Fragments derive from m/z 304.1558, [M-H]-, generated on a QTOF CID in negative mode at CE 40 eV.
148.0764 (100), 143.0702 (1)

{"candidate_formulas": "C17H23NO4 (+1.2 ppm), C10H20F5N5 (-2.7 ppm), C11H24N5O3P (+4.6 ppm), C15H20FN5O (-6.9 ppm); 18 CHNOPSFCl formulas within 10 ppm", "formula": "C17H23NO4", "fragments": "148.0764 C9H10NO-", "smiles": "CCc1ccccc1C(=O)NCC(C(=O)O)C1CCOCC1"}
